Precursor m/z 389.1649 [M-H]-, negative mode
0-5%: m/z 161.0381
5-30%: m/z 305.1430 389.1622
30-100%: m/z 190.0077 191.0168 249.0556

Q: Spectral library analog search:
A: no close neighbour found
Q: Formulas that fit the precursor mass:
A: C19H26N4O3S (-1.0 ppm), C14H30O12 (-4.0 ppm), C15H27F4N2O3P (+6.8 ppm), C14H32ClFN4OS2 (+8.1 ppm), C16H30N4O3S2 (-9.6 ppm); 109 CHNOPSFCl formulas within 10 ppm
Q: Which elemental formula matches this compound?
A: C19H26N4O3S
Q: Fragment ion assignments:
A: 305.1430 C15H21N4OS-, 190.0077 C8H4N3OS-
Q: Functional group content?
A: amide, thiazole
Q: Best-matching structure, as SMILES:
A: n1c(C2(NC(C)=O)CCCCC2)noc1-c1sc(C2CCCOC2)nc1C
Q: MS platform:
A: Bruker timsTOF Pro 2
Q: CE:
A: 20/40/60 eV combined
Q: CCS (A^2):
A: 204.1
